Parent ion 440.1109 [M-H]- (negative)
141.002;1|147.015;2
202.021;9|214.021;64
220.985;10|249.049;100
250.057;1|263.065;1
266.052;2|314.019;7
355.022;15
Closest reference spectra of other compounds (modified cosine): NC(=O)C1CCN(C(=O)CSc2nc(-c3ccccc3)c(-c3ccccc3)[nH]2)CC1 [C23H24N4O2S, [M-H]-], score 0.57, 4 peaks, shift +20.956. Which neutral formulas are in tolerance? C22H23N3O3S2 (+0.2 ppm), C11H23ClF3N7O4S (+2.0 ppm), C11H26ClFN5O8P (-2.2 ppm), C16H24N7O2PS2 (+2.5 ppm), C14H27F3NO7PS (-3.7 ppm); 126 CHNOPSFCl formulas within 5 ppm. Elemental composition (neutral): C22H23N3O3S2. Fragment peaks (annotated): 355.022 C17H11N2O3S2-; 314.019 C15H10N2O2S2-; 220.985 C9H5N2OS2-; 214.021 C11H6N2OS-. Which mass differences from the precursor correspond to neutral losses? C5H11N (piperidine) to 355.022. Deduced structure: O=C(CSc1nc(-c2ccccc2)[nH]c1S(=O)(=O)c1ccccc1)N1CCCCC1. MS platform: Orbitrap ID-X. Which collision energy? NCE 45.
